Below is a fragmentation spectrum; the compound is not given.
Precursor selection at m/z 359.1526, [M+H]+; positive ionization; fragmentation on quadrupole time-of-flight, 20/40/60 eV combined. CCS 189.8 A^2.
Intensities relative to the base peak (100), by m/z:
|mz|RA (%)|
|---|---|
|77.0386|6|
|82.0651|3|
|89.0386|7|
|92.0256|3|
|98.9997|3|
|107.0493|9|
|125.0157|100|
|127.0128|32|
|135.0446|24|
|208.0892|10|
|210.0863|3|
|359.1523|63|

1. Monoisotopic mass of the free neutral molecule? 358.1448
2. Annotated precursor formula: C20H24ClN2O2+
3. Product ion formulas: 208.0892 C12H15ClN+, 135.0446 C8H7O2+, 125.0157 C7H6Cl+, 107.0493 C7H7O+, 89.0386 C7H5+
4. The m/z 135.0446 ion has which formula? C8H7O2+
5. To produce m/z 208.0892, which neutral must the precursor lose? C8H9NO2
6. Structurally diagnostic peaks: 135.0446 = methylenedioxybenzyl or methoxybenzoyl, 125.0157 = chlorobenzyl, 77.0386 = phenyl
7. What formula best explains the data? C20H23ClN2O2
8. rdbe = 10
9. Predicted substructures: amide; methoxy; tertiary amine; benzene ring; piperidine; aryl chloride
10. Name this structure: N-{1-[(4-chlorophenyl)methyl]piperidin-4-yl}-3-methoxybenzamide
11. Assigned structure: O(C)c1cccc(C(=O)NC2CCN(Cc3ccc(Cl)cc3)CC2)c1
